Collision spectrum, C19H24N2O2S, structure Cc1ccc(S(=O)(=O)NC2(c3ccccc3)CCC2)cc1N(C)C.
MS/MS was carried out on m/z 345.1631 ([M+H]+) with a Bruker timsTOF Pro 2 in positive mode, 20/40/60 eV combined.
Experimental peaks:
118.065/0.029 "C8H8N+",119.073/0.045 "C8H9N+",120.081/0.115 "C8H10N+",121.077/0.157,122.060/0.075,135.102/0.080,185.038/0.225,199.054/0.118,200.062/1.000,202.059/0.057,215.086/0.781,217.083/0.048,345.164/0.766 "C19H25N2O2S+"
Ion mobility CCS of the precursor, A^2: 181.3
